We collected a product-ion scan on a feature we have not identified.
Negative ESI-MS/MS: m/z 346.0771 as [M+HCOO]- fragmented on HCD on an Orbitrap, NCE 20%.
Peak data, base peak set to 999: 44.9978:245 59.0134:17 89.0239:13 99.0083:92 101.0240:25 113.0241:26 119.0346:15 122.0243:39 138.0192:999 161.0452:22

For [M+HCOO]- the neutral molecule weighs 346.0771 - 44.9982 = 301.0789.
Exam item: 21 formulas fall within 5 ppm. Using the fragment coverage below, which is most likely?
C11H10F3N5O2 +0.8 ppm, 100%
C12H15NO8 -2.9 ppm, 100%
C8H11F4N5O3 -3.0 ppm, 100%
Coverage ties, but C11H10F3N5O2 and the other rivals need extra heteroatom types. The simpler C12H15NO8 is right (-2.9 ppm; RDBE 6).
Fragment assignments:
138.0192 C6H4NO3-, loss of C7H12O7
122.0243 C6H4NO2-, loss of C7H12O8
99.0083 C4H3O3-, loss of C9H13NO7
44.9978 CHO2-, loss of C12H15NO8
Fragmentation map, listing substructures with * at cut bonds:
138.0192 *Oc1ccccc1[N+](=O)[O-]
122.0243 *c1ccccc1[N+](=O)[O-]
This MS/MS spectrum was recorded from O(c1ccccc1[N+](=O)[O-])C1OC(CO)C(O)C(O)C1O, which has the formula C12H15NO8.
